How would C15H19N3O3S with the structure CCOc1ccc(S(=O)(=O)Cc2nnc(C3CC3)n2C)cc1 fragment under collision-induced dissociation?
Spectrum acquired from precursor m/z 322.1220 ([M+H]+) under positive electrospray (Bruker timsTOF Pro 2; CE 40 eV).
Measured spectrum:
68.0495 64
81.0449 300
82.0652 42
95.0609 61
96.0684 224
97.0637 58
109.0642 33
110.0717 51
111.0793 44
122.0717 977
136.0875 999
137.0953 956
141.0011 132
152.0826 75
169.0326 28
CCS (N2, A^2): 178.4
